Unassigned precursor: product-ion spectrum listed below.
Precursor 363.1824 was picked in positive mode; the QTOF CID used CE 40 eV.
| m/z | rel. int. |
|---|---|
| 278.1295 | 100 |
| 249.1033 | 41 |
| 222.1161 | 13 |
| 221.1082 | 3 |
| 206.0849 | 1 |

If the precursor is [M+H]+, then M = 363.1824 - 1.0073 = 362.1751 Da.
There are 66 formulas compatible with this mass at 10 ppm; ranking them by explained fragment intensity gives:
C12H24FN8O2P +2.0 ppm, 100%
C21H22N4O2 +2.3 ppm, 100%
C13H26N6O4S +4.1 ppm, 100%
Fragment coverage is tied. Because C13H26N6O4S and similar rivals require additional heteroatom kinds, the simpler C21H22N4O2 is chosen (+2.3 ppm; RDBE 13).
Fragments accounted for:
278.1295 C17H16N3O+, loss of C4H7NO
249.1033 C16H13N2O+, loss of C5H10N2O
222.1161 C15H14N2+, loss of C6H9N2O2
This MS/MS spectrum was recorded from CCN1CN(C(=O)c2ccc3c(c2)ncn3-c2cc(C)ccc2C)CC1=O, which has the formula C21H22N4O2.
